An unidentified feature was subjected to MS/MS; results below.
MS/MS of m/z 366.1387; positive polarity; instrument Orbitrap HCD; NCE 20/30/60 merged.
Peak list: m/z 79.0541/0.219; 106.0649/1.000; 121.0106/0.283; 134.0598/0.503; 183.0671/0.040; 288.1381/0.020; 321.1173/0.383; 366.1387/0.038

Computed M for [M+H]+: 366.1387 - 1.0073 = 365.1314
formula_candidates=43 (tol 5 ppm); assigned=C19H19N5OS; error=+1.1 ppm; rdbe=13
Interpreting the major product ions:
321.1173 C18H17N4S+, loss of formamide (or NH3 + CO) (CH3NO)
183.0671 C10H7N4+, loss of C9H13NOS
134.0598 C8H8NO+, loss of C11H12N4S
121.0106 C7H5S+, loss of C12H15N5O
106.0649 C7H8N+, loss of C12H12N4OS
79.0541 C6H7+, loss of C13H13N5OS
Substructures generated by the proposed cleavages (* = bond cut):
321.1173 *C(Sc1nc(N(C)C)c(C#N)c(CC)c1C#N)c1ccccc1
134.0598 *C(C(N)=O)c1ccccc1
121.0106 *SC(*)c1ccccc1
79.0541 *c1ccccc1
Structure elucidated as CCc1c(C#N)c(SC(C(N)=O)c2ccccc2)nc(N(C)C)c1C#N; its formula is C19H19N5OS.
